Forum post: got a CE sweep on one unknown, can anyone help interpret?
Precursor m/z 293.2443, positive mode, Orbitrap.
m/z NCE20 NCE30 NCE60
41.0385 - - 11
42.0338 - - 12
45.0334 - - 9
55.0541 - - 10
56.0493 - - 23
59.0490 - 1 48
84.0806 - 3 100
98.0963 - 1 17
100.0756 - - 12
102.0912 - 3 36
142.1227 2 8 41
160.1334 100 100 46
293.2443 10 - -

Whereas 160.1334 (C8H18NO2+) is the most intense fragment under gentle conditions, 84.0806 (C5H10N+) prevails under harsh ones.
adduct: [M+H]+
fragments: 160.1334 C8H18NO2+, 142.1227 C8H16NO+, 102.0912 C5H12NO+, 100.0756 C5H10NO+, 98.0963 C6H12N+, 84.0806 C5H10N+, 59.0490 C3H7O+, 56.0493 C3H6N+
formula: C14H32N2O4
class: Organic nitrogen compounds > Organonitrogen compounds > Amines
smiles: CC(O)CN(CCN(CC(C)O)CC(C)O)CC(C)O
